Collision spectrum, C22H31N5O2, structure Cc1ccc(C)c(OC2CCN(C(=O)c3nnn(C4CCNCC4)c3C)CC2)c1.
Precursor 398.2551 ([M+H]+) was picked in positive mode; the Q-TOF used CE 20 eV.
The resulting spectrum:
82.066 15%; 84.082 12%; 136.077 6%; 165.103 17%; 167.119 24%; 193.111 9%; 204.103 7%; 230.118 6%; 248.176 4%; 261.197 5%; 272.166 4%; 276.182 14%; 287.176 8%; 315.185 36%; 370.250 41%; 398.256 100%
